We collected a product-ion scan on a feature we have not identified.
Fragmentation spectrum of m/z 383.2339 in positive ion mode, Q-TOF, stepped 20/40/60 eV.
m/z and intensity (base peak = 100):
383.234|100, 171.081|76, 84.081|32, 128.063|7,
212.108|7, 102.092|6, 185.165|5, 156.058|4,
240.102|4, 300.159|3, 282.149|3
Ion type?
[M+H]+
Which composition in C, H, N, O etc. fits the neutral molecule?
C23H30N2O3
Output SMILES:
C1CC(N2CCOC(C)C2)CCN1C(=O)Cc1cccc2ccc(OC)cc12
